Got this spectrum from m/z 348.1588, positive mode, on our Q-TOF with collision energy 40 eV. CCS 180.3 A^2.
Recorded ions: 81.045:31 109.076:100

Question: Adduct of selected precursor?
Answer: [M+H]+
Question: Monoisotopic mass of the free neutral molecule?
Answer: 347.1513
Question: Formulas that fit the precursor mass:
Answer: C9H24Cl2FN9 (-0.1 ppm), C17H22ClN5O (+0.7 ppm), C12H27F2N3O2S2 (+0.7 ppm), C13H26N5O2PS (-8.5 ppm); 60 CHNOPSFCl formulas within 10 ppm
Question: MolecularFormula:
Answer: C17H22ClN5O
Question: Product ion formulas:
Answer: 109.076 C6H9N2+, 81.045 C4H5N2+
Question: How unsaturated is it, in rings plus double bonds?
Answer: 9
Question: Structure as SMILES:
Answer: CCn1cc(CN2CCCN(C(=O)c3ccc(Cl)cn3)CC2)cn1
